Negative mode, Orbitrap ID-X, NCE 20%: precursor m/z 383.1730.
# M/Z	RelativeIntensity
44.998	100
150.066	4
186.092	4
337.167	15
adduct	[M+HCOO]-
formula	C19H22N4O2
smiles	Cc1ccc(N2CC(NC(=O)NCc3ccccn3)CC2=O)cc1C
